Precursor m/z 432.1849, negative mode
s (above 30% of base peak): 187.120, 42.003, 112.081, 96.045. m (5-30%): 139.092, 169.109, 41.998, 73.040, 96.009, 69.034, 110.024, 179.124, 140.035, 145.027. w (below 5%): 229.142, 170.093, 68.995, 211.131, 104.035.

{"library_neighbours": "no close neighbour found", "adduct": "[M-H]-", "formula": "C15H27N7O8", "fragments": "169.109 C7H13N4O-; 96.045 C5H6NO-; 41.998 CNO-", "smiles": "NC(N)=NCCCC(N)C(=O)NCC(=O)NC(CC(=O)O)C(=O)NC(CO)C(=O)O", "name": "Arg-gly-asp-ser", "instrument": "Orbitrap ID-X", "collision_energy": "60% (normalized)"}
